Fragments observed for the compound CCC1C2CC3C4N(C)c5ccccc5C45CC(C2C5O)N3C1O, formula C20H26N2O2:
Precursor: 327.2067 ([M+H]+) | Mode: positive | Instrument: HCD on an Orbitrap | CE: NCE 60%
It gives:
80.049:20 144.081:100[C10H10N+] 158.096:97[C11H12N+] 170.096:20[C12H12N+] 182.096:39[C13H12N+] 184.112:21[C13H14N+] 194.097:28[C14H12N+] 210.128:25[C15H16N+]
